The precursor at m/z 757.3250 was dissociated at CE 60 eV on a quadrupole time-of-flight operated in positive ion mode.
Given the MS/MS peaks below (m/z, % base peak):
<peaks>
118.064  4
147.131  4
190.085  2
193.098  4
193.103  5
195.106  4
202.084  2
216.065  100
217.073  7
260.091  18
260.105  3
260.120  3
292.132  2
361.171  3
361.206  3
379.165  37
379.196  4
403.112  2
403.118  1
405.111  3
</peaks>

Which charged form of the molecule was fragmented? [2M+H]+. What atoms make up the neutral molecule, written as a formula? C22H22N2O4. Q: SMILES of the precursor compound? O=C(c1ccc(CN2C(=O)CCC2=O)cc1)N1CCOC(c2ccccc2)C1.
